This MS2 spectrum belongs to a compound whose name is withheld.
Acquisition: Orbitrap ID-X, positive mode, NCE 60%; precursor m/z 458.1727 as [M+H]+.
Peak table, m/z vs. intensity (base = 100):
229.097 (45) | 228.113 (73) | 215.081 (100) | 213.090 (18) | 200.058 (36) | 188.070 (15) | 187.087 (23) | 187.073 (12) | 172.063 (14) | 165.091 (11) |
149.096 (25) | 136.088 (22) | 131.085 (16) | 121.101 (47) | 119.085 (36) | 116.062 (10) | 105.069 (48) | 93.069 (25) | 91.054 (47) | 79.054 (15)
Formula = C23H27N3O5S
Smiles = COc1ccc(-c2ccc(=O)n(CCNS(=O)(=O)c3cc(C)c(OC)c(C)c3C)n2)cc1
